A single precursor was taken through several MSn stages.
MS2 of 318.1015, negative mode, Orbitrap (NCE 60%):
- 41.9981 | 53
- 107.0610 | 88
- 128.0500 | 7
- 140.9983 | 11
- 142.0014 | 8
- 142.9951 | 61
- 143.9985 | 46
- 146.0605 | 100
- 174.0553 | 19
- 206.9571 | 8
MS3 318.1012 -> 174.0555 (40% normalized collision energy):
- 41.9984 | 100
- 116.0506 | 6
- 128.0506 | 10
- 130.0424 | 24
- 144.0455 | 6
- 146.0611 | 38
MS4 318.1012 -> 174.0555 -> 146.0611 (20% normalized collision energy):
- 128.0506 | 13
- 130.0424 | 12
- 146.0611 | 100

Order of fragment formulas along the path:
C16H17ClN3O2- -(C6H9ClN2)-> C10H8NO2- -(CO)-> C9H8NO-
- Adduct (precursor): [M+Cl]-
- What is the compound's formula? C16H17N3O2
- 2D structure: Cc1cnccc1NC(=O)NC1c2ccccc2CC1O
